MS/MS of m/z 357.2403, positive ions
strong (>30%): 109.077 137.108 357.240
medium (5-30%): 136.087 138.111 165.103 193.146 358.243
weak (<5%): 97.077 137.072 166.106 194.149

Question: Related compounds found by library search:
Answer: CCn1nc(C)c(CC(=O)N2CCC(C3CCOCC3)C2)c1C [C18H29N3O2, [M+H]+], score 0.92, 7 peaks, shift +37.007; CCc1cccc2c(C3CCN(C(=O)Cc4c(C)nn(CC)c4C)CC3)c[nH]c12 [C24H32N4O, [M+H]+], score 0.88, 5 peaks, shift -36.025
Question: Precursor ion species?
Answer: [M+H]+
Question: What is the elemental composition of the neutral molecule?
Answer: C19H28N6O
Question: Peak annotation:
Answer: 193.146 C10H17N4+, 165.103 C9H13N2O+, 137.108 C8H13N2+, 136.087 C7H10N3+, 109.077 C6H9N2+
Question: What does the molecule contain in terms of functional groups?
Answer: amide; tertiary amine; pyridine; piperazine; pyrazole
Question: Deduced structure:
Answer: CCn1nc(C)c(CC(=O)Nc2ccc(N3CCN(C)CC3)cn2)c1C
Question: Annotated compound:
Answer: 2-(1-ethyl-3,5-dimethyl-1H-pyrazol-4-yl)-N-[5-(4-methylpiperazin-1-yl)pyridin-2-yl]acetamide
Question: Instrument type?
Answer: Bruker timsTOF Pro 2
Question: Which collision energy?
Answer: stepped 20/40/60 eV
Question: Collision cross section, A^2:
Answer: 197.1
